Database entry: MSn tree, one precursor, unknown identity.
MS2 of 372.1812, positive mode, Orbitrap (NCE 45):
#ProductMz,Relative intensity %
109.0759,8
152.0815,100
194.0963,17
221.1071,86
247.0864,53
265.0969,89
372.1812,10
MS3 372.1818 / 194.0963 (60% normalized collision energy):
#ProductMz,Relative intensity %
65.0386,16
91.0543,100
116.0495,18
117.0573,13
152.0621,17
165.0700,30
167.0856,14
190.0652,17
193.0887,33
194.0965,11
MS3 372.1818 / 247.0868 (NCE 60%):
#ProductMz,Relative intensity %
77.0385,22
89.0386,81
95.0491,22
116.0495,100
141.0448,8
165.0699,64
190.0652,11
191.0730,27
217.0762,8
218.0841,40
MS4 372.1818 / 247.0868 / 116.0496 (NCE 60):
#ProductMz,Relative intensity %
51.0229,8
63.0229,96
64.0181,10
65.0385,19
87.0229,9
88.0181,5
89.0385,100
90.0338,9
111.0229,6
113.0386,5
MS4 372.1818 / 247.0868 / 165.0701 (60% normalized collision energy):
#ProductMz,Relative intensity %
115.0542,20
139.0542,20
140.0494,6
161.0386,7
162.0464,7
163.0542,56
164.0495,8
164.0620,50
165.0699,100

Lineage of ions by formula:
C22H22N5O+, minus C6H11N3 gives C16H11N2O+
Question: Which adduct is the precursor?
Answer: [M+H]+
Question: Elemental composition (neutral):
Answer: C22H21N5O
Question: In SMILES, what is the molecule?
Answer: CCc1ncn(C)c1NC(=O)c1cc(-c2ccccc2)n(-c2ccccc2)n1
